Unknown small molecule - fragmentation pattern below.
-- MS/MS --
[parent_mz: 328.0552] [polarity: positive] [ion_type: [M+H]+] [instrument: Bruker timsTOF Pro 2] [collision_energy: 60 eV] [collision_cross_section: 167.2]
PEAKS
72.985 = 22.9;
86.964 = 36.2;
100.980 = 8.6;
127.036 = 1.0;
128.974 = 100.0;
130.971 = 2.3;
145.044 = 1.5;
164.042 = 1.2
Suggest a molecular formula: C15H12ClF2NO3
Enter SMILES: O=C(c1ccoc1Cl)N1CC(O)CC1c1ccc(F)c(F)c1
